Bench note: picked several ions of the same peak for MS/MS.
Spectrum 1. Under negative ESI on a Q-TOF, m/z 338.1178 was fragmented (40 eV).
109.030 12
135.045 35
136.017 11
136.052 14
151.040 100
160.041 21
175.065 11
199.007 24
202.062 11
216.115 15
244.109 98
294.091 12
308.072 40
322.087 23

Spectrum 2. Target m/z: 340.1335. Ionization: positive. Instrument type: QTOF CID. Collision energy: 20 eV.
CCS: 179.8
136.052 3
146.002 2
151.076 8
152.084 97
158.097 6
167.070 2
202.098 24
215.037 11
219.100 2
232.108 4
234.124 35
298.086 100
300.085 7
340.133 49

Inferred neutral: 339.1251 from 338.1178 as [M-H]-, 339.1262 from 340.1335 as [M+H]+
formula	C15H21N3O4S
fragments	from the [M-H]- precursor, 322.087 C14H16N3O4S-; 308.072 C13H14N3O4S-; 294.091 C13H16N3O3S-; 199.007 C8H7O4S-; 135.045 C8H7O2-
smiles	COc1cc(C)c(S(=O)(=O)Nc2ccnn2C(C)C)cc1OC
